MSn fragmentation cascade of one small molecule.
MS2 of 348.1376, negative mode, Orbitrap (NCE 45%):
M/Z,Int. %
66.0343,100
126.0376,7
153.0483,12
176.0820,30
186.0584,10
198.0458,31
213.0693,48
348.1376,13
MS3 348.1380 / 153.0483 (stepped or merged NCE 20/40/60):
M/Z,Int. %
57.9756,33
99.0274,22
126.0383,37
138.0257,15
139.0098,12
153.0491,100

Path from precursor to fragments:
C17H22N3O3S-, minus C10H13NO3 gives C7H9N2S-
{"adduct": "[M-H]-", "formula": "C17H23N3O3S", "name": "methyl 5-isobutyl-2-{[4-(1H-pyrrol-1-yl)butanoyl]amino}-1,3-thiazole-4-carboxylate", "smiles": "c1cccn1CCCC(=O)Nc1nc(C(=O)OC)c(CC(C)C)s1"}
